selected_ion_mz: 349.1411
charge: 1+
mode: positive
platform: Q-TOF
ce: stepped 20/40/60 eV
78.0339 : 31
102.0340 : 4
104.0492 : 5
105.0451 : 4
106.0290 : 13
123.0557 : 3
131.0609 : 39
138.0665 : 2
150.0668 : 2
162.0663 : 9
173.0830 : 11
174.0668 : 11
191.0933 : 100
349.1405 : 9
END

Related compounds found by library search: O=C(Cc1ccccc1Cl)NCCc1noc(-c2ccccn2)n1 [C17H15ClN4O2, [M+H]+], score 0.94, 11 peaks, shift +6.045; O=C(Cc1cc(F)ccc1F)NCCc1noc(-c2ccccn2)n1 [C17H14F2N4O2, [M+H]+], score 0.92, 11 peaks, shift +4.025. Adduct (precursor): [M+H]+. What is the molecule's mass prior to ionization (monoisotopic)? 348.1335. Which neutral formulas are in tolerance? C11H21F4N4O2P (0.0 ppm), C15H25FN2O2S2 (-0.9 ppm), C18H16N6O2 (+1.0 ppm), C10H20N8O4S (+2.9 ppm), C8H19F3N8O2S (+9.9 ppm); 83 CHNOPSFCl formulas within 10 ppm. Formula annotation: C18H16N6O2. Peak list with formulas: 191.0933 C9H11N4O+, 174.0668 C9H8N3O+, 173.0830 C9H9N4+, 162.0663 C8H8N3O+, 131.0609 C8H7N2+, 104.0492 C7H6N+, 102.0340 C7H4N+, 78.0339 C5H4N+. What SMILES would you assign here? n1ccccc1-c1nc(CCNC(=O)CNc2ccc(C#N)cc2)no1.
